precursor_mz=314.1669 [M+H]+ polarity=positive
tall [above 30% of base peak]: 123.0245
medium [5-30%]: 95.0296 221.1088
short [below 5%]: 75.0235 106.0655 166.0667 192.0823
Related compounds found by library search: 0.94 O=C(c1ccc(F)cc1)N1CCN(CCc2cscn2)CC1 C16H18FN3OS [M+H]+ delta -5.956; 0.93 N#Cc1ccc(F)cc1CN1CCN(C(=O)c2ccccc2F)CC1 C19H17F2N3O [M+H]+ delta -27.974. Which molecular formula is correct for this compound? C18H20FN3O. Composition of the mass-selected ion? C18H21FN3O+. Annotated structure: O=C(c1ccc(F)cc1)N1CCN(CCc2cccnc2)CC1. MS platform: Bruker timsTOF Pro 2. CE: 40 eV. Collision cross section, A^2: 169.3.
